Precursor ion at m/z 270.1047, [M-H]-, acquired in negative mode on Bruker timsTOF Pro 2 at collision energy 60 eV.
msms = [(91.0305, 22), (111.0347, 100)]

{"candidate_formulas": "C15H14FN3O (-0.4 ppm), C7H18FN5O3S (+2.0 ppm), C18H13N3 (+3.8 ppm), C8H11F2N9 (+5.3 ppm); 20 CHNOPSFCl formulas within 10 ppm", "formula": "C15H14FN3O", "smiles": "c1cncc(F)c1NC(=O)NC1CC1c1ccccc1", "name": "1-(3-fluoropyridin-4-yl)-3-(2-phenylcyclopropyl)urea"}
